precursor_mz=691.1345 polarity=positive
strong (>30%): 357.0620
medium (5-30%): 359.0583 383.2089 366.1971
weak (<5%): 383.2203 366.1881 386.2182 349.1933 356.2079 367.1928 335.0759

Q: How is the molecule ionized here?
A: [2M+Na]+
Q: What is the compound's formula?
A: C16H15ClN2O4
Q: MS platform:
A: Bruker timsTOF Pro 2
Q: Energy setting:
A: 20 eV
Q: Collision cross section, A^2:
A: 247.7
